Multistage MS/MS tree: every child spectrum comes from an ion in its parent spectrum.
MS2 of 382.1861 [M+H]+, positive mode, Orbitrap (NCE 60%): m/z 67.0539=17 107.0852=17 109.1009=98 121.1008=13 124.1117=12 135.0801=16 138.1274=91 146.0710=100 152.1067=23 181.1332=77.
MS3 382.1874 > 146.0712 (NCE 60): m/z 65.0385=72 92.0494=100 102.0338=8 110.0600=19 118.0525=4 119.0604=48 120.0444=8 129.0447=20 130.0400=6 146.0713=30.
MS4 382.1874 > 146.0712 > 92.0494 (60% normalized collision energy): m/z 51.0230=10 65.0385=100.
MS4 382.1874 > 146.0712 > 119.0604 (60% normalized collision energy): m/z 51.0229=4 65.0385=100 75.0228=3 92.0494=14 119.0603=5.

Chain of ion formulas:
C20H24N5O3+ -(C12H16N2O3)-> C8H8N3+ -(C2H2N2)-> C6H6N+
C20H24N5O3+ -(C12H16N2O3)-> C8H8N3+ -(CHN)-> C7H7N2+
FORMULA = C20H23N5O3
SMILES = C1(=O)NC2(CC(C)CC(C)C2)C(=O)N1CC(=O)Nc1ccc2nccnc2c1
